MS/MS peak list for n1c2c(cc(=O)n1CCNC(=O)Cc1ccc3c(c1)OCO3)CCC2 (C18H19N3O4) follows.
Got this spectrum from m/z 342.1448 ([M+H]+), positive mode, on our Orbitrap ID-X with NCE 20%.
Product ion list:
342.1448	836
206.0812	999
180.1132	563
163.0865	631
